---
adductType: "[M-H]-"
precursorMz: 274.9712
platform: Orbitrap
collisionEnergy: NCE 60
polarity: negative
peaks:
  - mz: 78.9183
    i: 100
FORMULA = C13H9BrO2
FRAGMENTS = 78.9183 Br-
DIAGNOSTIC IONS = 78.9183 = bromide
RDBE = 9
SMILES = O=C(O)c1ccc(-c2cccc(Br)c2)cc1
